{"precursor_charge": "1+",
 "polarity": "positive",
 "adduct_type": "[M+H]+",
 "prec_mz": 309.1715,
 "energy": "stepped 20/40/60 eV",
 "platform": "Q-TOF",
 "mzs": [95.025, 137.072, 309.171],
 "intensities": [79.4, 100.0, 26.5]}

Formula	C18H20N4O
Fragments	137.072 C7H9N2O+, 95.025 C4H3N2O+
Groups	amide; nitrile; benzene ring; pyrrolidine; pyrazole
Smiles	CC(C)n1ccc(C(=O)N2CC(C#N)C(c3ccccc3)C2)n1
